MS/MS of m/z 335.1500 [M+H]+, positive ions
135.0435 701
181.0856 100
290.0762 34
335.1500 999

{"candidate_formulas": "C19H18N4O2 (-0.8 ppm), C14H19ClN8 (+1.8 ppm), C10H24ClFN4O5 (+2.4 ppm); 28 CHNOPSFCl formulas within 5 ppm", "formula": "C19H18N4O2", "precursor_ion": "C19H19N4O2+", "diagnostic_ions": "135.0435 = methylenedioxybenzyl or methoxybenzoyl", "smiles": "Cc1ccc(-c2nnc(C)c(NCc3ccc4c(c3)OCO4)n2)cc1", "name": "N-[(2H-1,3-BENZODIOXOL-5-YL)METHYL]-6-METHYL-3-(4-METHYLPHENYL)-1,2,4-TRIAZIN-5-AMINE", "instrument": "Orbitrap ID-X", "collision_energy": "20% (normalized)"}
